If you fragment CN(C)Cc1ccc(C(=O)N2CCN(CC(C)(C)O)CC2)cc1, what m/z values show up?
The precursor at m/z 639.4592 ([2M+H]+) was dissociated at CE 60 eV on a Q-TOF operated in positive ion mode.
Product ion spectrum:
105.0343	6
119.0480	2
134.0971	4
141.1393	8
157.1345	5
162.0916	100
259.1815	3
275.1768	13
277.1894	2
302.2230	37
320.2339	36
